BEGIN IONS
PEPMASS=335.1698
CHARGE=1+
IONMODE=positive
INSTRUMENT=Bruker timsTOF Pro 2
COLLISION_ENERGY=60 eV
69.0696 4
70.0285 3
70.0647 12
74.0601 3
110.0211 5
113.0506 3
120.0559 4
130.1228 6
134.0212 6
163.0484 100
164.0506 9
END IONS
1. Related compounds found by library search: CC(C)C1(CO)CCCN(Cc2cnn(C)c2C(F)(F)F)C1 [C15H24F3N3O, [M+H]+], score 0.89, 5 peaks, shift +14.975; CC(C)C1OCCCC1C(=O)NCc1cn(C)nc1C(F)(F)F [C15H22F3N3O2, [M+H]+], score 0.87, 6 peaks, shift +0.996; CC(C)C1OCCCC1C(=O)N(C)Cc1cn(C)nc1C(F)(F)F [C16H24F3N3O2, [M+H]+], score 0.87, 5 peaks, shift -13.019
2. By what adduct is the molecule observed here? [M+H]+
3. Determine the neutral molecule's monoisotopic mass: 334.1617
4. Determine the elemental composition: C14H21F3N4O2
5. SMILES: CCC1(C)CN(C(=O)NCc2cn(C)nc2C(F)(F)F)CCO1
6. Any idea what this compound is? 2-ethyl-2-methyl-N-{[1-methyl-3-(trifluoromethyl)-1H-pyrazol-4-yl]methyl}morpholine-4-carboxamide
